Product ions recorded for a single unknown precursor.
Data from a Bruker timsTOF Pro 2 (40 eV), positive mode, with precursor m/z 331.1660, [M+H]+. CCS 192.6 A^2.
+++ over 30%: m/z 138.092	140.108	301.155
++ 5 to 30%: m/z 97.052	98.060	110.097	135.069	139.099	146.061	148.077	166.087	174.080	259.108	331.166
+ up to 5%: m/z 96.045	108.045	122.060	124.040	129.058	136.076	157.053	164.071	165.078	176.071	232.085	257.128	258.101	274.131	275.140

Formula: C18H22N2O4
Smiles: Cc1nc(CC(C)C)oc1C(=O)Nc1ccc(OC2COC2)cc1
